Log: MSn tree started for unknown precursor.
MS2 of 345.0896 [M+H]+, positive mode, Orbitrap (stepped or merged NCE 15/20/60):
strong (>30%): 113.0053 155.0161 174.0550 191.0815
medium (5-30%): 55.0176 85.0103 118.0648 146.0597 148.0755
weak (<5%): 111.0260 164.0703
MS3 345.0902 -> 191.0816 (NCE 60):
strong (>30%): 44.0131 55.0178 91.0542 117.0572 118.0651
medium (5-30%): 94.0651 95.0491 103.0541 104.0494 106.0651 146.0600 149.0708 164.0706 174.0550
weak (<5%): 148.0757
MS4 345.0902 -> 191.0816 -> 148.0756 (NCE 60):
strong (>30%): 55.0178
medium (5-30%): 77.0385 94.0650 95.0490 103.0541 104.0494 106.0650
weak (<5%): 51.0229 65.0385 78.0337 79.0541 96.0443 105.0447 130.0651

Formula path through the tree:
C17H17N2O4S+ -(C7H6O2S)-> C10H11N2O2+ -(CHNO)-> C9H10NO+
FORMULA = C17H16N2O4S
SMILES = O=C(O)CC(NC(=O)c1ccc2c(c1)CCC(=O)N2)c1cccs1
